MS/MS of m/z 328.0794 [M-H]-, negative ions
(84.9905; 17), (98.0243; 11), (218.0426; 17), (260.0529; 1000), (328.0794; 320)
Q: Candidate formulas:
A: C10H15ClF3N5O2 (+0.1 ppm), C14H12FN7S (+2.4 ppm), C15H14F3NO4 (-2.5 ppm); 33 CHNOPSFCl formulas within 5 ppm
Q: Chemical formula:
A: C15H14F3NO4
Q: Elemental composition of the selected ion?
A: C15H13F3NO4-
Q: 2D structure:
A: CC(O)(CNC(=O)c1ccc(OC(F)(F)F)cc1)c1ccco1
Q: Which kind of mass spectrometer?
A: Orbitrap ID-X
Q: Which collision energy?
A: NCE 20%
